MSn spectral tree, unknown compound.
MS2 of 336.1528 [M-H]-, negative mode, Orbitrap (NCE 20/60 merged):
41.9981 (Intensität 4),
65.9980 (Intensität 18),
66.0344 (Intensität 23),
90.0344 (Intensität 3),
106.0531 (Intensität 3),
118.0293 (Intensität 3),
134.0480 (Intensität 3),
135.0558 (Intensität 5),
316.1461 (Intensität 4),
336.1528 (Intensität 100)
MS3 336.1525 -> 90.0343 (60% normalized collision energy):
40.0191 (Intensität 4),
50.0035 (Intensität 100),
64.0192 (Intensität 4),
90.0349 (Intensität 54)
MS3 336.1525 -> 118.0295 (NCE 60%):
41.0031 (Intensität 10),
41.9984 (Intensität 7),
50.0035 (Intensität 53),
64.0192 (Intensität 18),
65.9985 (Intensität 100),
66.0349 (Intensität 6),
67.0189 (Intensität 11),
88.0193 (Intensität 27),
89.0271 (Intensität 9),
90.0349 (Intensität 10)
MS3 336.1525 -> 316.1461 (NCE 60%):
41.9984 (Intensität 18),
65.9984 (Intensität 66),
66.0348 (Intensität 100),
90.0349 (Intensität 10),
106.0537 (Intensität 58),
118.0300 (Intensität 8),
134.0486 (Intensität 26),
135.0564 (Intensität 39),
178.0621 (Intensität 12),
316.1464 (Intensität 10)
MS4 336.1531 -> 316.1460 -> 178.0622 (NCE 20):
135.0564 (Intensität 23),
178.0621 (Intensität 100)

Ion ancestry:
C17H20F2N3O2- -(C11H16F2N2O2)-> C6H4N-
C17H20F2N3O2- -(C10H16F2N2O)-> C7H4NO-
C17H20F2N3O2- -(FH)-> C17H19FN3O2- -(C9H11F)-> C8H8N3O2-
Formula: C17H21F2N3O2
Smiles: O=C(c1cnc(C2CC2)[nH]c1=O)N1C2CCC1CC(CC(F)F)C2
